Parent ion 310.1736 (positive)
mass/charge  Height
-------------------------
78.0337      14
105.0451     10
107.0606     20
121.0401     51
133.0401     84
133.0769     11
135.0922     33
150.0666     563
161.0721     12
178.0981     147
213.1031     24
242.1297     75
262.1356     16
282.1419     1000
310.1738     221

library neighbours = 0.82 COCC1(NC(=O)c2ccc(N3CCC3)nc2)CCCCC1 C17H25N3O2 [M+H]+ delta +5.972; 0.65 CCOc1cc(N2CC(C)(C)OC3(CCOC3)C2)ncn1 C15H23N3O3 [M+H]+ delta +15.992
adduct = [M+H]+
formula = C16H21F2N3O
precursor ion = C16H22F2N3O+
fragments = 282.1419 C14H18F2N3O+, 242.1297 C14H16N3O+, 178.0981 C9H12N3O+, 150.0666 C7H8N3O+, 133.0401 C7H5N2O+
smiles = O=C(NC1(C(F)F)CCCCC1)c1ccc(N2CCC2)nc1
instrument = Bruker timsTOF Pro 2
collision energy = 40 eV
ccs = 179.0
